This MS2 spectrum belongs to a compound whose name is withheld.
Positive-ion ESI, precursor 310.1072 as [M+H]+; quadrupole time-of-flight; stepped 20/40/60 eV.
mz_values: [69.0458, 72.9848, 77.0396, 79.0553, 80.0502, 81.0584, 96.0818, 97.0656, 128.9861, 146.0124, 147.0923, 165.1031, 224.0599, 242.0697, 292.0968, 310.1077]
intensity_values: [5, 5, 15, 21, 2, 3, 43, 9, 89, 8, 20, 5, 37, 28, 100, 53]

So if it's [M+H]+, the molecule itself is 310.1072 - 1.0073 = 309.0999 Da.
47 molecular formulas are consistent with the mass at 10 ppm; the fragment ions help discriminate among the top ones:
C9H17FN5O4P -1.0 ppm, 100%
C13H16ClN5O2 +2.2 ppm, 100%
C12H16N5O3P +2.7 ppm, 100%
C11H15N7O2S -2.8 ppm, 100%
Both C13H16ClN5O2 and C12H16N5O3P account for the product ions equally. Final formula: C13H16ClN5O2 (+2.2 ppm, RDBE 8).
Sub-formulas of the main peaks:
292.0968 C13H15ClN5O+, loss of water (H2O)
242.0697 C10H13ClN3O2+, loss of C3H4N2
224.0599 C10H11ClN3O+, loss of C3H6N2O
147.0923 C9H11N2+, loss of C4H6ClN3O2
128.9861 C4H2ClN2O+, loss of C9H15N3O
97.0656 C6H9O+, loss of C7H8ClN5O
96.0818 C6H10N+, loss of C7H7ClN4O2
79.0553 C6H7+, loss of C7H10ClN5O2
77.0396 C6H5+, loss of C7H12ClN5O2
Observed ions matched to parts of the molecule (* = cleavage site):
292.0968 *C1CC(Cn2cccn2)CC1NC(=O)c1[nH]ncc1Cl
242.0697 *CC1CC(O)C(NC(=O)c2[nH]ncc2Cl)C1
224.0599 *CC1CC(*)C(NC(=O)c2[nH]ncc2Cl)C1
147.0923 *C1CC(Cn2cccn2)CC1*
So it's O=C(NC1CC(Cn2cccn2)CC1O)c1[nH]ncc1Cl, which fits C13H16ClN5O2.
